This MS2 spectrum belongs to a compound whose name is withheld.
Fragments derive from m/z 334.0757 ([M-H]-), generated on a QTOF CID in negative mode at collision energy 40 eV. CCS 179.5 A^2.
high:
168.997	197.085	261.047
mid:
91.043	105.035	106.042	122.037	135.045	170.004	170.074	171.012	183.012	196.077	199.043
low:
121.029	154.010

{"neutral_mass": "335.0827", "precursor_ion": "C16H16NO5S-", "formula": "C16H17NO5S", "groups": "carboxylic acid, aniline nitrogen, sulfonamide, benzene ring", "smiles": "CCOc1ccc(S(=O)(=O)Nc2cccc(C(=O)O)c2)cc1C"}
